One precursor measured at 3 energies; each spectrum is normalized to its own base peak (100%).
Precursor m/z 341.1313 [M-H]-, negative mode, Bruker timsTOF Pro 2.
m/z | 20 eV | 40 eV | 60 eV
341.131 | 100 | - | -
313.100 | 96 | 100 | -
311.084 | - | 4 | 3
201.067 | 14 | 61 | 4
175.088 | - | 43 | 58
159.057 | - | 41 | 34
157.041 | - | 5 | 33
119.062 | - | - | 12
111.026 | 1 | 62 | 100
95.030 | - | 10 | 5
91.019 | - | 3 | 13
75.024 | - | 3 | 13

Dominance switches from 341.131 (C19H18FN2O3-) to 111.026 (C6H4FO-) across the collision energy range.
Peak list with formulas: 313.100 C17H14FN2O3-, 201.067 C11H9N2O2-, 175.088 C10H11N2O-, 159.057 C9H7N2O-, 119.062 C7H7N2-, 111.026 C6H4FO-, 95.030 C6H4F-, 91.019 C6H3O-. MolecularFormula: C19H19FN2O3. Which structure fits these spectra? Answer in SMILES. CCOc1c(F)cccc1C(=O)Nc1ccc2c(c1)CCCC(=O)N2.
